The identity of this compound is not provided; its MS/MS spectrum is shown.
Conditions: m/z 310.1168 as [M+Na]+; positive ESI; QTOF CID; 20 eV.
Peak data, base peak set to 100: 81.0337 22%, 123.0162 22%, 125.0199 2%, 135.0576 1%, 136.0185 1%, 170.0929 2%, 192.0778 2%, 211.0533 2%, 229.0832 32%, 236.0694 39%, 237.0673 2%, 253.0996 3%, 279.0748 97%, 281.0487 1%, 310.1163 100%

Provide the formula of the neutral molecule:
C15H17N3O3
Canonical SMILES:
c1(CN(CC(=O)NC(=O)NC)c2ccccc2)ccco1
